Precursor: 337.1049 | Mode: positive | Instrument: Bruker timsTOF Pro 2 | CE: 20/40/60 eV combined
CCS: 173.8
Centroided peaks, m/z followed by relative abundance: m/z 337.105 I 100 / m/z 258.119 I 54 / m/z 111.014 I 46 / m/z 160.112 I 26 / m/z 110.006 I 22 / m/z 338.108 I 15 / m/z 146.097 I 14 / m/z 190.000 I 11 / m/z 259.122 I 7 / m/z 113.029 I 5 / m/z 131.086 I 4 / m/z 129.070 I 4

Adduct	[M+H]+
Formula	C16H20N2O2S2
Smiles	CS(=O)(=O)Cc1nc(CN2CCc3ccccc3CC2)cs1
